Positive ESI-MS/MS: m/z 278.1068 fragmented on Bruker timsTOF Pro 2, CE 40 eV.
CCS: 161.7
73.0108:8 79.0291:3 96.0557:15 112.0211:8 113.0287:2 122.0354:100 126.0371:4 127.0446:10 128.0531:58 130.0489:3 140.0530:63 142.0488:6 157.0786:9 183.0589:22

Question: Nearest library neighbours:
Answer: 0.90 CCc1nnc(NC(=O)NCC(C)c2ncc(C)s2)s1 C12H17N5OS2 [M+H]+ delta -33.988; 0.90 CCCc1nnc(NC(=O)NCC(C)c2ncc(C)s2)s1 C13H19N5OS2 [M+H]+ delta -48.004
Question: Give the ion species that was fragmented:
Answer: [M+H]+
Question: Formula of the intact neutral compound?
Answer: C12H15N5OS
Question: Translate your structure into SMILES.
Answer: Cc1cnc(C(C)CNC(=O)Nc2cccnn2)s1
